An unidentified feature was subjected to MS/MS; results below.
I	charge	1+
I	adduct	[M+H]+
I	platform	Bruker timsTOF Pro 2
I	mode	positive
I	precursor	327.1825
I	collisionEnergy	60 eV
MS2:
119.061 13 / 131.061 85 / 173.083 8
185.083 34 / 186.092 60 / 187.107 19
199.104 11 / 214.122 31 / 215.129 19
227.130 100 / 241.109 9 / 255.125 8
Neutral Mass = 326.1743
Formula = C18H22N4O2
Rdbe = 10
Groups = amide; benzene ring
Smiles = O=C(COCC1CC1)Nc1ccc(-c2nnc3n2CCCC3)cc1
